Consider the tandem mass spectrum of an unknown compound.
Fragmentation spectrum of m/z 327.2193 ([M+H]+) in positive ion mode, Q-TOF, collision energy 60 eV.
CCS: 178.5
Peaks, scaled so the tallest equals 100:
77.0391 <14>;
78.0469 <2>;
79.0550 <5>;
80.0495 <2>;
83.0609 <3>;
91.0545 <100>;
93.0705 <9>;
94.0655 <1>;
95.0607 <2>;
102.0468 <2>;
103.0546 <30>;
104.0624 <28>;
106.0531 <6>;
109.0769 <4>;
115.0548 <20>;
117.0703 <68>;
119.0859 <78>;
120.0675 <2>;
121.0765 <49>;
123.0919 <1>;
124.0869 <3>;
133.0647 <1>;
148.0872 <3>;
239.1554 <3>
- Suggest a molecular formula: C19H26N4O
- Identified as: N-[(3S,4R)-1-[(2-ethylphenyl)methyl]-4-(1-methyl-1H-imidazol-2-yl)pyrrolidin-3-yl]acetamide
- Please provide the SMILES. CCc1ccccc1CN1CC(NC(C)=O)C(c2nccn2C)C1
